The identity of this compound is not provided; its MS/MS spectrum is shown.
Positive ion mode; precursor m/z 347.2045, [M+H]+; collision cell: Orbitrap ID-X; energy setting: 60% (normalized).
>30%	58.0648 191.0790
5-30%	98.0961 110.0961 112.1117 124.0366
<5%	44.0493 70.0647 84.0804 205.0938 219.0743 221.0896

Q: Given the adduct [M+H]+, what is the neutral mass? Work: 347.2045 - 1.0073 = 346.1972 Da.
Candidate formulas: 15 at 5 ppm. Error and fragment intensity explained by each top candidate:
C14H30N6S2 -0.3 ppm, 97%
C14H22N10O -1.7 ppm, 99%
C16H25F3N4O -2.4 ppm, 100%
C11H23FN10O2 -5.0 ppm, 99%
The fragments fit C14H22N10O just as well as C16H25F3N4O, but the true formula is C16H25F3N4O (-2.4 ppm, RDBE 5).
Identify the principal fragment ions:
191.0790 C8H10F3N2+, loss of C8H16N2O
112.1117 C7H14N+, loss of C9H12F3N3O
110.0961 C7H12N+, loss of C9H14F3N3O
98.0961 C6H12N+, loss of C10H14F3N3O
84.0804 C5H10N+, loss of C11H16F3N3O; tetrahydropyridinium (piperidine type)
58.0648 C3H8N+, loss of C13H18F3N3O
Fragment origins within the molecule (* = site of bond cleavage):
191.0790 *Cc1c(C)nn(CC(F)(F)F)c1C
112.1117 *CC1CCCN(C)C1
110.0961 *CC1CCCN(C)C1
98.0961 *C1CCCN(C)C1
The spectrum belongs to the C16H25F3N4O compound Cc1nn(CC(F)(F)F)c(C)c1CC(=O)NCC1CCCN(C)C1.
